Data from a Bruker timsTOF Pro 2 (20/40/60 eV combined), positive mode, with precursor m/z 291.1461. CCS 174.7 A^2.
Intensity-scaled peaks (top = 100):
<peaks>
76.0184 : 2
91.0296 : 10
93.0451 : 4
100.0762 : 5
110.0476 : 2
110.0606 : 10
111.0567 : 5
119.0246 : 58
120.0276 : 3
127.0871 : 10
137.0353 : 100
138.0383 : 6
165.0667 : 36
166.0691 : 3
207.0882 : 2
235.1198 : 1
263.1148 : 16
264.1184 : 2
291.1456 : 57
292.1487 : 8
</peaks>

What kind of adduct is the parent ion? [M+H]+
Give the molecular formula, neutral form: C14H18N4O3
What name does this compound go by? 1-(6-ethoxypyridin-3-yl)-3-(5-ethyl-3-methyl-1,2-oxazol-4-yl)urea
Putative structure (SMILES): CCc1onc(C)c1NC(=O)Nc1ccc(OCC)nc1
